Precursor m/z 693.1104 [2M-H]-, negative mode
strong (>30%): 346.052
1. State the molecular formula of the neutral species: C14H18ClNO5S
2. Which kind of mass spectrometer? Bruker timsTOF Pro 2
3. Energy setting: 20 eV
4. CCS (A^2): 241.4
